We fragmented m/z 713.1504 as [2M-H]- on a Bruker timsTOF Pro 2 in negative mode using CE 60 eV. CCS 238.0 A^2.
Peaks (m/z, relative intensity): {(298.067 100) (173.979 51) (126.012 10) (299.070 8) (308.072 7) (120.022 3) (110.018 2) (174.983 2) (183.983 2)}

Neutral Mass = 357.0795
Formula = C14H16FN3O5S
Fragments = 298.067 C12H13FN3O3S-
Rdbe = 8
Name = 2-{4-[ethyl(1-methyl-1H-pyrazol-4-yl)sulfamoyl]-2-fluorophenoxy}acetic acid
Smiles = CCN(c1cnn(C)c1)S(=O)(=O)c1ccc(OCC(=O)O)c(F)c1
